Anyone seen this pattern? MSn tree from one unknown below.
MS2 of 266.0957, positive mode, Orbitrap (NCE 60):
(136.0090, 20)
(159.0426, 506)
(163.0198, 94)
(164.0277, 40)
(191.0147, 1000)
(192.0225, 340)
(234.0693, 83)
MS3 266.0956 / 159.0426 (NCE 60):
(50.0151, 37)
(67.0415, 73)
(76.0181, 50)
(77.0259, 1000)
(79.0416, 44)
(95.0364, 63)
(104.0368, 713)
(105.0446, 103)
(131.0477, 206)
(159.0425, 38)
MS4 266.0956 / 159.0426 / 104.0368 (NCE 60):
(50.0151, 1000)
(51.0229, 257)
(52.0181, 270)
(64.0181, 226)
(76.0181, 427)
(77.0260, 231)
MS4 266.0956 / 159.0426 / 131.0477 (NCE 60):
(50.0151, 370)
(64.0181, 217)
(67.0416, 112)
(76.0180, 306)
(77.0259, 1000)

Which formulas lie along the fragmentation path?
C12H16N3O2S+, minus C4H11OS gives C8H5N3O+, minus C2HNO gives C6H4N2+
C12H16N3O2S+, minus C4H11OS gives C8H5N3O+, minus CO gives C7H5N3+
{"adduct": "[M+H]+", "formula": "C12H15N3O2S", "class": "2-benzimidazolylcarbamic acid esters", "smiles": "CCCSc1ccc2nc(NC(=O)OC)[nH]c2c1", "name": "albendazole"}
